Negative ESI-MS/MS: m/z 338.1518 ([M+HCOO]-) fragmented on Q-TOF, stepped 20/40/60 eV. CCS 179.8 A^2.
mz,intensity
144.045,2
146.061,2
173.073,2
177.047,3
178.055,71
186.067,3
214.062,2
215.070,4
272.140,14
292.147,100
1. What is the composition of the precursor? C16H21FN3O4-
2. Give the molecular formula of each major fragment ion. 292.147 C15H19FN3O2-, 272.140 C15H18N3O2-, 178.055 C9H7FN2O-, 177.047 C9H6FN2O-
3. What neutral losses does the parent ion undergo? CH2O2 (formic acid from the adduct) to 292.147
4. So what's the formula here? C15H20FN3O2
5. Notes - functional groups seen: amide; lactam; aniline nitrogen; benzene ring; aryl fluoride
6. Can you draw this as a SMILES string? CCC(C)NC(=O)CNc1cc2c(cc1F)NC(=O)CC2
